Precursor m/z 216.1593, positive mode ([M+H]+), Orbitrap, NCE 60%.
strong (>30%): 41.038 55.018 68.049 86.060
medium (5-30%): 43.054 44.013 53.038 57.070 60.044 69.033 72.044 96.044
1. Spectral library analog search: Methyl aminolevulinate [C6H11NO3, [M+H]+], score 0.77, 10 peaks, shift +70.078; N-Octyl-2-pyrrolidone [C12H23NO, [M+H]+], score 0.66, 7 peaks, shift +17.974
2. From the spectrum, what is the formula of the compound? C11H21NO3
3. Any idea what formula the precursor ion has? C11H22NO3+
4. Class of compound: Organic acids and derivatives > Carboxylic acids and derivatives > Amino acids, peptides, and analogues
5. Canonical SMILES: CCCCCCOC(=O)CCC(=O)CN
6. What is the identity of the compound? Hexaminolevulinate
